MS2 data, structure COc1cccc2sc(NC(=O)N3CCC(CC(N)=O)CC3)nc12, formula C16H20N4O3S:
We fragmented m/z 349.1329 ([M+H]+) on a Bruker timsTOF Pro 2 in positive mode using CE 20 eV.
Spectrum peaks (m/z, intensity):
126.0921 ... 92 [C7H12NO+]
143.1183 ... 782 [C7H15N2O+]
169.0978 ... 31 [C8H13N2O2+]
207.0229 ... 1000 [C9H7N2O2S+]
349.1337 ... 21 [C16H21N4O3S+]
